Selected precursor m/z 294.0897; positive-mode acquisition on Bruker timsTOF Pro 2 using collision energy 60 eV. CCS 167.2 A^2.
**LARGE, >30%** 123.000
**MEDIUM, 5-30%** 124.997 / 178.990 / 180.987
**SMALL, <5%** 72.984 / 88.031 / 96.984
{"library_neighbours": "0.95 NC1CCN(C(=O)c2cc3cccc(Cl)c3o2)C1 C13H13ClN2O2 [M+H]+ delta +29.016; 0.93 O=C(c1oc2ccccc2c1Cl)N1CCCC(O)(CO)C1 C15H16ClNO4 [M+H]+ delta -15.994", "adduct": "[M+H]+", "neutral_mass": "293.0819", "candidate_formulas": "C14H8FN7 (-0.3 ppm), C16H11F4N (-1.2 ppm), C15H16ClNO3 (+1.9 ppm), C16H11N3O3 (+8.1 ppm); 42 CHNOPSFCl formulas within 10 ppm", "formula": "C15H16ClNO3", "fragments": "178.990 C9H4ClO2+; 123.000 C7H4Cl+", "smiles": "N1(C(=O)c2cc3cc(Cl)ccc3o2)CC(C)OC(C)C1"}
